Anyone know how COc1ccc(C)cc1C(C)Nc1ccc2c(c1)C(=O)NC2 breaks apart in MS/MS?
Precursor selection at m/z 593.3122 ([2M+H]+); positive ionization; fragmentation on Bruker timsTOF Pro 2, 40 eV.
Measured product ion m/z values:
149.072 100 C8H9N2O+
149.096 66 C10H13O+
131.074 11 C9H9N+
CCS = 238.6
